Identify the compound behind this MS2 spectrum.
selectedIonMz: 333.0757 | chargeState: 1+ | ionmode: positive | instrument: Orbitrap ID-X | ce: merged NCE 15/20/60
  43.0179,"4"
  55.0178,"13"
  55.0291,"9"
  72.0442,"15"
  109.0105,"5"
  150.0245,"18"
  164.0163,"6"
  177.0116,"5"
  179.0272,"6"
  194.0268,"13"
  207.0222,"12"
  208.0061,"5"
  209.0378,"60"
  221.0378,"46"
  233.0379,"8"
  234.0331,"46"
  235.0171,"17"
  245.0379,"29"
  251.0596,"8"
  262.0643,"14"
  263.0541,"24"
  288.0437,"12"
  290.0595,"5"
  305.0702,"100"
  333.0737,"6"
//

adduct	[M+H]+
formula	C13H12N6O3S
smiles	c12cc(C(=O)OC)ccc1nc(NC(=O)CCn1cnnn1)s2
